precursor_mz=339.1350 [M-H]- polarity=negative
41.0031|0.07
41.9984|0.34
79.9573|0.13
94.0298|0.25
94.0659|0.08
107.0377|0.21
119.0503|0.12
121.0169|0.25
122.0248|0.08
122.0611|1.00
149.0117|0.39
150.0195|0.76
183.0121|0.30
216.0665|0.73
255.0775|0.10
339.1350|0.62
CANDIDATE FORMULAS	C19H20N2O4 (-0.1 ppm), C11H21F5N2O4 (+0.4 ppm), C20H21FN2S (+3.9 ppm), C22H19F3 (-4.7 ppm), C17H25O5P (-5.0 ppm); 31 CHNOPSFCl formulas within 5 ppm
FORMULA	C19H20N2O4
FRAGMENTS	216.0665 C12H10NO3-, 150.0195 C7H4NO3-, 122.0611 C7H8NO-
GROUPS	amide; benzene ring; pyridine
SMILES	N(C(=O)c1cc(CC)[nH]c(=O)c1)c1ccc2c(c1)OC1(CCCC1)O2
INSTRUMENT	Orbitrap ID-X, MSn scans merged into one pseudo-MS2
COLLISION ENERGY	stepped or merged NCE 20/40/45/60
